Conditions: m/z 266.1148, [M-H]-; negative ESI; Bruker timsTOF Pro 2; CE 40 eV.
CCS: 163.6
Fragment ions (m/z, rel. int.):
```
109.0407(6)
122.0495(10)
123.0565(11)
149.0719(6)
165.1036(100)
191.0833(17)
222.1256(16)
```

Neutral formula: C12H17N3O4. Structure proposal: Cc1nc(C(C)(C)C)[nH]c(=O)c1C(=O)NCC(=O)O.
